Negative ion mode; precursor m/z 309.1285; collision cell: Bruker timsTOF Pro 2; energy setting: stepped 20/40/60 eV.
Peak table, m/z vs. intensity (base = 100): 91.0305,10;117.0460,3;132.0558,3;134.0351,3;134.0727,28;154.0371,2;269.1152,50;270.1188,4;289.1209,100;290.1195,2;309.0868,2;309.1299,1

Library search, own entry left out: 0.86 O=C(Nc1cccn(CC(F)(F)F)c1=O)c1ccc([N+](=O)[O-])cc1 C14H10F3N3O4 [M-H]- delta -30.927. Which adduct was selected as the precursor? [M-H]-. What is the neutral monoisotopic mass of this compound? 310.1354. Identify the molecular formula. C13H16F2N6O. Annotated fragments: 289.1209 C13H14FN6O-; 269.1152 C13H13N6O-; 134.0727 C7H8N3-. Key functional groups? amide, piperidine, pyrazole. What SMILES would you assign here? C(=O)(c1ccn(CC(F)F)n1)N1CCCCC1c1nc[nH]n1.
